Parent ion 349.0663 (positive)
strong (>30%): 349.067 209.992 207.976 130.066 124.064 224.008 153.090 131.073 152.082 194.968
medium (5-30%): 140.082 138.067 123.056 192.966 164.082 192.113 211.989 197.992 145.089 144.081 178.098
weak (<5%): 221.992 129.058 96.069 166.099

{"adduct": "[M+H]+", "formula": "C15H17BrN4O", "groups": "methoxy; pyridine; pyrrolidine; pyrimidine; aryl bromide", "smiles": "C1(c2cncc(Br)c2)CCCN1c1cc(C)nc(OC)n1", "instrument": "Bruker timsTOF Pro 2", "collision_energy": "40 eV", "ccs": "171.9"}
